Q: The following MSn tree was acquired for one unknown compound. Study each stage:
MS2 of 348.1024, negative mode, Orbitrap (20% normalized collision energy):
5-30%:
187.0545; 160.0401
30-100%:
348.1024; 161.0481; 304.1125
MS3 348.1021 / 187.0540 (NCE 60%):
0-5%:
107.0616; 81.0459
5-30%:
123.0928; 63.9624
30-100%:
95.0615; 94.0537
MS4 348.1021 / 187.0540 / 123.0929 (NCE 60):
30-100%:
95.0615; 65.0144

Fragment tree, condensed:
C16H18N3O4S-, minus C9H7NO2 gives C7H11N2O2S-, minus O2S gives C7H11N2-
What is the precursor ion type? [M-H]-
Anyone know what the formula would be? C16H19N3O4S
Identify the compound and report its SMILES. CCn1nc(C)c(S(=O)(=O)N2CCc3cc(C(=O)O)ccc32)c1C
